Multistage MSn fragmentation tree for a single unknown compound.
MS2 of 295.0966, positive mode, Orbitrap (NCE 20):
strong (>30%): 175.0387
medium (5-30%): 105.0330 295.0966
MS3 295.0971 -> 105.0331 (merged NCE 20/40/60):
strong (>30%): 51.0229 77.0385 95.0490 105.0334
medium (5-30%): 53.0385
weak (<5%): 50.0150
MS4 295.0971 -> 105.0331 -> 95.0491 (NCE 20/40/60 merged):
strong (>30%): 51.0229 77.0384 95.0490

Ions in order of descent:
C18H15O4+ -(C11H10O3)-> C7H5O+
- Which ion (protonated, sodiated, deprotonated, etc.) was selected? [M+H]+
- Best-fit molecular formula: C18H14O4
- Which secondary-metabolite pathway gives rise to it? Shikimates and Phenylpropanoids; Flavonoids; Chalcones
- Structure, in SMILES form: C(C(=O)c1ccccc1)C(=O)c1ccc2occc2c1OC
- Chemical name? Pongamol
- Most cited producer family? Fabaceae
